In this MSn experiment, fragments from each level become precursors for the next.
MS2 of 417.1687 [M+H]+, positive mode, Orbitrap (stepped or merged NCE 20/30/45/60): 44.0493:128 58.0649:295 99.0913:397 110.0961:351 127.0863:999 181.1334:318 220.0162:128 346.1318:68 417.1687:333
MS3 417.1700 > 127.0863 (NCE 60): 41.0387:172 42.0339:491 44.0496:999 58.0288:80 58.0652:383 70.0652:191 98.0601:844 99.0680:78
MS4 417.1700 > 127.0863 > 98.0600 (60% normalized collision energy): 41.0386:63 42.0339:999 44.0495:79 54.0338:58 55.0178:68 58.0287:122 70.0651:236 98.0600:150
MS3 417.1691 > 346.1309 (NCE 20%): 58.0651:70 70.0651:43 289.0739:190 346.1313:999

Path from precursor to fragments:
C21H26ClN4O3+ -(C15H15ClN2O2)-> C6H11N2O+ -(CH3N)-> C5H8NO+
C21H26ClN4O3+ -(C3H5NO)-> C18H21ClN3O2+
{"formula": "C21H25ClN4O3", "smiles": "CN1CCC(N2CCC(NC(=O)Cc3coc(-c4ccc(Cl)cc4)n3)CC2)C1=O"}
